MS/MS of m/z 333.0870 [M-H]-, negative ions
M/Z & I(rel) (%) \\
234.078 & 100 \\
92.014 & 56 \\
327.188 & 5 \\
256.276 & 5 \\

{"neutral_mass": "334.0941", "formula": "C14H14F4N2O3", "precursor_ion": "C14H13F4N2O3-", "smiles": "NC(=O)C1CN(C(=O)COc2ccc(F)cc2)CC1C(F)(F)F", "name": "(3S,4S)-1-[2-(4-fluorophenoxy)acetyl]-4-(trifluoromethyl)pyrrolidine-3-carboxamide", "instrument": "Bruker timsTOF Pro 2", "collision_energy": "60 eV", "ccs": "188.2"}
